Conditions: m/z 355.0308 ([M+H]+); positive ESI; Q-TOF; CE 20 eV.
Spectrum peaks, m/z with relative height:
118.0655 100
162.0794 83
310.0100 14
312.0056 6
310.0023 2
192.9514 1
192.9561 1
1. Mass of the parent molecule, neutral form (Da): 354.0241
2. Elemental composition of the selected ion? C15H13ClFN2O3S+
3. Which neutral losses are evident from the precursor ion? CH3NO (formamide (or NH3 + CO)) to 310.0100
4. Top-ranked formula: C15H12ClFN2O3S
5. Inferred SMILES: NC(=O)C1Cc2ccccc2N1S(=O)(=O)c1ccc(F)cc1Cl
